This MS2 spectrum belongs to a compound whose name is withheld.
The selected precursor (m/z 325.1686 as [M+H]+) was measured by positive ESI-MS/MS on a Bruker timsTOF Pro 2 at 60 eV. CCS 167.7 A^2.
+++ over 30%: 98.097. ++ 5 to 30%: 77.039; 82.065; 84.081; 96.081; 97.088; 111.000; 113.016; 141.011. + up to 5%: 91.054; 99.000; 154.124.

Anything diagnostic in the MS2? 84.081 = tetrahydropyridinium (piperidine type); 77.039 = phenyl. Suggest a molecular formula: C17H25ClN2O2. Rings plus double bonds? 6. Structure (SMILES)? CNCC1CCCN(C(=O)CCCOc2ccccc2Cl)C1. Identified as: 4-(2-chlorophenoxy)-1-{3-[(methylamino)methyl]piperidin-1-yl}butan-1-one.
